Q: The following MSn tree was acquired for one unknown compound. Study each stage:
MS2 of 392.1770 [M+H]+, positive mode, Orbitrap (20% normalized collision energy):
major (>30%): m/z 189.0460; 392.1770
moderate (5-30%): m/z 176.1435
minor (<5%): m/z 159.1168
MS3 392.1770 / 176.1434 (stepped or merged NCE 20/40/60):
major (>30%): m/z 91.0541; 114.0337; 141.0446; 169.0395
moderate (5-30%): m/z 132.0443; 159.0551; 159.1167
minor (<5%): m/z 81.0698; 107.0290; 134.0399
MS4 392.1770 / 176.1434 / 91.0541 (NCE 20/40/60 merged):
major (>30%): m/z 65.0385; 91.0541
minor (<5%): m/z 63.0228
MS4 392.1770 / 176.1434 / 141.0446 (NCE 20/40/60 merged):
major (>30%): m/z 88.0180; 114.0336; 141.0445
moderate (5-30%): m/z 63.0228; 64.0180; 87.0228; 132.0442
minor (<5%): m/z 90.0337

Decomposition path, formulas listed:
C23H23FN3O2+, minus C11H5FN2O2 gives C12H18N+, minus C5H11N gives C7H7+
FORMULA: C23H22FN3O2
SMILES: O=C(NCC1(c2ccccc2)CCCC1)C(=O)Nc1cnc2c(F)cccc2c1
